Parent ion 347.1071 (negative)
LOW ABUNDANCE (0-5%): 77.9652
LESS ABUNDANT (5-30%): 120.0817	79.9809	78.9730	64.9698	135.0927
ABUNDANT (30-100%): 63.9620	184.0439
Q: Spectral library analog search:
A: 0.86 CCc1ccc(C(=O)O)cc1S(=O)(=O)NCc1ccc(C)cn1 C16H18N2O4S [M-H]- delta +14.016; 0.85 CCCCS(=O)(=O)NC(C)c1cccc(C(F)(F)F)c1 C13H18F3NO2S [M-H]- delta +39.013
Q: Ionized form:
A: [M-H]-
Q: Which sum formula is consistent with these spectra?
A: C17H20N2O4S
Q: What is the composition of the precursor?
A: C17H19N2O4S-
Q: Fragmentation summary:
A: 184.0439 C8H10NO2S-; 135.0927 C8H11N2-; 120.0817 C8H10N-; 79.9809 H2NO2S-; 78.9730 HNO2S-; 77.9652 NO2S-; 64.9698 HO2S-; 63.9620 O2S-
Q: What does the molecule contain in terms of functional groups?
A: carboxylic acid; sulfonamide; benzene ring; pyridine
Q: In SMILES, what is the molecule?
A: CCc1cccnc1CNS(=O)(=O)c1cc(C(=O)O)cc(C)c1C
Q: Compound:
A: 3-{[(3-ethylpyridin-2-yl)methyl]sulfamoyl}-4,5-dimethylbenzoic acid
Q: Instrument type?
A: Orbitrap ID-X
Q: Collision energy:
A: NCE 60%
